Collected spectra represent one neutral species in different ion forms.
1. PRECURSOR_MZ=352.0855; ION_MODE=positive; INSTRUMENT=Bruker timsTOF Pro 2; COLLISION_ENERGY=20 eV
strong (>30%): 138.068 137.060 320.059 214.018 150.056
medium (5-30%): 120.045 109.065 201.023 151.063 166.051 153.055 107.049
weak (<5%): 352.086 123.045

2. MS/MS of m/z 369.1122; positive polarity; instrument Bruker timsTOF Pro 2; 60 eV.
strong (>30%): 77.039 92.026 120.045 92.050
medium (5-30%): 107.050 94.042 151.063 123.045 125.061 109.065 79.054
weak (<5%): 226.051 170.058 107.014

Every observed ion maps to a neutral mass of 351.0782 from 352.0855 as [M+H]+, 351.0784 from 369.1122 as [M+NH4]+.
Neutral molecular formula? C16H17NO6S
Fragment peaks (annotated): from the [M+H]+ precursor, 320.059 C15H14NO5S+; 214.018 C8H8NO4S+; 150.056 C8H8NO2+; 138.068 C8H10O2+; 137.060 C8H9O2+
Elucidated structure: COC(=O)c1cccc(NS(=O)(=O)c2cc(OC)ccc2OC)c1
